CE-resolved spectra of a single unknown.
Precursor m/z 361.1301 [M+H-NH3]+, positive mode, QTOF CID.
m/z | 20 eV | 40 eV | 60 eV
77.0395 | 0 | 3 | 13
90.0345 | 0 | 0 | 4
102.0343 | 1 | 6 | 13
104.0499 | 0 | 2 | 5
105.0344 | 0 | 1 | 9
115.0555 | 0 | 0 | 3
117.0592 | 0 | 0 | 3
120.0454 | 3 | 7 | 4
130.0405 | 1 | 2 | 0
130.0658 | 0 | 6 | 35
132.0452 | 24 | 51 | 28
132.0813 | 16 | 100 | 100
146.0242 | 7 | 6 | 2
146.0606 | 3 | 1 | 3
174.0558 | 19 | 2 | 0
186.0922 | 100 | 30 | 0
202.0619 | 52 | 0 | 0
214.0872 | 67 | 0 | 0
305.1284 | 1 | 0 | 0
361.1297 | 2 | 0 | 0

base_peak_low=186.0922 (C12H12NO+); base_peak_high=132.0813 (C9H10N+)
fragments: 214.0872 C13H12NO2+; 202.0619 C10H8N3O2+; 186.0922 C12H12NO+; 174.0558 C10H8NO2+; 132.0813 C9H10N+; 132.0452 C8H6NO+; 130.0658 C9H8N+; 102.0343 C7H4N+
formula: C20H19N5O3
smiles: NC(=O)C1Cc2ccccc2CN1C(=O)CCn1nnc2ccccc2c1=O
name: 2-[3-(4-oxo-3,4-dihydro-1,2,3-benzotriazin-3-yl)propanoyl]-1,2,3,4-tetrahydroisoquinoline-3-carboxamide
